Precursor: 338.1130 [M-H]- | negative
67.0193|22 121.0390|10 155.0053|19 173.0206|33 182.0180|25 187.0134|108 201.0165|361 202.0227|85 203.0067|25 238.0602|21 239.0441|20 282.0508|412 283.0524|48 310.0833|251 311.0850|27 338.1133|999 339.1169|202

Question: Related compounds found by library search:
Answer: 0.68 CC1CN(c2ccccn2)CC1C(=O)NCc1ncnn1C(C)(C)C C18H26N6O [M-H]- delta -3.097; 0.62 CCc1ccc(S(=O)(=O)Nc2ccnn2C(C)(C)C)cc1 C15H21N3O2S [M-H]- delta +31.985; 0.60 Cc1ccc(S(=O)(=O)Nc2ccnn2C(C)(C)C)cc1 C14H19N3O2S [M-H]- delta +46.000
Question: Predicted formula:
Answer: C16H16F3N3O2
Question: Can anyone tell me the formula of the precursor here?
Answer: C16H15F3N3O2-
Question: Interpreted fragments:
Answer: 310.0833 C14H11F3N3O2-; 282.0508 C12H7F3N3O2-
Question: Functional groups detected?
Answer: pyridine, trifluoromethyl
Question: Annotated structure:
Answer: O=c1[nH]c(C(F)(F)F)ccc1-c1noc(C2(C3CCC3)CCC2)n1
Question: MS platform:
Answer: Bruker timsTOF Pro 2
Question: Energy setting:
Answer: 20/40/60 eV combined
Question: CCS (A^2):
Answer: 180.6
